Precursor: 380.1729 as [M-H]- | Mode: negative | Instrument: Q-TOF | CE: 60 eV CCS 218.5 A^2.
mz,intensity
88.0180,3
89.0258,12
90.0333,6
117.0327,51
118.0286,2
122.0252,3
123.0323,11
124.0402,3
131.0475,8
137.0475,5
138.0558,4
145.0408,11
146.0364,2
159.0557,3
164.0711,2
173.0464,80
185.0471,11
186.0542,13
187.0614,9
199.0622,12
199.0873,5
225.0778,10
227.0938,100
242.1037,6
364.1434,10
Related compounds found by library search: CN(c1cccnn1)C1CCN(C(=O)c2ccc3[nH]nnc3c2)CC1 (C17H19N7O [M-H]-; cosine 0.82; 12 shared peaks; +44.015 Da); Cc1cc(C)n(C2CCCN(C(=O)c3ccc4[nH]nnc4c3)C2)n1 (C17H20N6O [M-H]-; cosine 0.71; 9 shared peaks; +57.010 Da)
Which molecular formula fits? C20H23N5O3
Which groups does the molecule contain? amide, methoxy, aniline nitrogen, benzene ring, piperidine
Proposed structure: N(c1cc(OC)cc(OC)c1)C1CCN(C(=O)c2ccc3[nH]nnc3c2)CC1
State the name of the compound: 1-(1H-1,2,3-benzotriazole-5-carbonyl)-N-(3,5-dimethoxyphenyl)piperidin-4-amine
